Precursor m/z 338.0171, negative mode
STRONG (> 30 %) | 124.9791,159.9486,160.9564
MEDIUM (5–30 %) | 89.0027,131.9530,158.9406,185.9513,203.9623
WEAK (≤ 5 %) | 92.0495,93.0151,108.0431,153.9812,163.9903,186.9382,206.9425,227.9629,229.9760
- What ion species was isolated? [M-H]-
- Write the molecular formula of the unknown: C13H13Cl2F2NO3
- Product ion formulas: 160.9564 C6H3Cl2O-; 159.9486 C6H2Cl2O-; 158.9406 C6HCl2O-; 131.9530 C5H2Cl2-; 124.9791 C6H2ClO-
- Structure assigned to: 1-(3,5-dichloro-2-hydroxybenzoyl)-4-(difluoromethyl)piperidin-4-ol
- Give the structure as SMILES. O=C(c1cc(Cl)cc(Cl)c1O)N1CCC(O)(C(F)F)CC1
- Which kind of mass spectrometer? Bruker timsTOF Pro 2
- Which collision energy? 60 eV
- CCS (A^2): 176.6
